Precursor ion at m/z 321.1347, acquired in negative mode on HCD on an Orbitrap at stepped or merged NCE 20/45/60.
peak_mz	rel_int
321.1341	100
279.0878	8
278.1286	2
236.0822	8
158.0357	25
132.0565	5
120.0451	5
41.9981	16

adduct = [M-H]-
formula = C18H18N4O2
fragments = 279.0878 C15H11N4O2-, 158.0357 C8H4N3O-, 41.9981 CNO-
diagnostic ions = 41.9981 = cyanate
class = Benzimidazoles
smiles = CCCn1c(NC(=O)c2cccc(C(N)=O)c2)nc2ccccc21
name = Takinib
